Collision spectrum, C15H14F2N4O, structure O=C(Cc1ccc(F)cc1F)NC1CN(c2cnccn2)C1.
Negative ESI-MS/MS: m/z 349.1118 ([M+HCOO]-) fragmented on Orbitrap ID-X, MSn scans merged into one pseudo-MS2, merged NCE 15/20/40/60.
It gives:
> 30 %: m/z 150.036 [C8H5FNO-],283.099 [C15H12FN4O-]
5–30 %: m/z 44.998,102.035,127.036 [C7H5F2-],134.041 [C8H5FN-],149.028,303.105 [C15H13F2N4O-]
≤ 5 %: m/z 41.998 [CNO-],94.041 [C4H4N3-],95.030 [C6H4F-],107.030 [C7H4F-],130.030 [C8H4NO-]
